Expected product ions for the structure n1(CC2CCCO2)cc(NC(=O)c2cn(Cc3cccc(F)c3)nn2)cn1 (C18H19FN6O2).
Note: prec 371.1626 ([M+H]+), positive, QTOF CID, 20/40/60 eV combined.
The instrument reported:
mz <- c(94.0411, 109.0460, 121.0456, 138.0721, 163.0632, 168.1141, 176.0513, 178.0984, 273.1155, 315.1625, 343.1577, 371.1632)
RelativeIntensity <- c(4, 22, 3, 7, 4, 4, 4, 31, 4, 11, 14, 100)
